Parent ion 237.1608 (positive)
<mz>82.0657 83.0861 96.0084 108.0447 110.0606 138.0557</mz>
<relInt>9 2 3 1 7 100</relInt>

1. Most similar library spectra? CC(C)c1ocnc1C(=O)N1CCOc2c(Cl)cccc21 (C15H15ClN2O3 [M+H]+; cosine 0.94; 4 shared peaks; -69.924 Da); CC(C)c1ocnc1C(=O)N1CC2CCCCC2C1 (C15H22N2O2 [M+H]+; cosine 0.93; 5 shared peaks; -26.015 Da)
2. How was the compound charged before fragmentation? [M+H-H2O]+
3. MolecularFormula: C13H22N2O3
4. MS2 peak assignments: 138.0557 C7H8NO2+; 110.0606 C6H8NO+; 82.0657 C5H8N+
5. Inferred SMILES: CC(C)c1ocnc1C(=O)NCC(C)(O)C(C)C
6. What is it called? N-(2-hydroxy-2,3-dimethylbutyl)-5-(propan-2-yl)-1,3-oxazole-4-carboxamide
7. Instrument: Bruker timsTOF Pro 2
8. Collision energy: 40 eV
9. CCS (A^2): 151.7
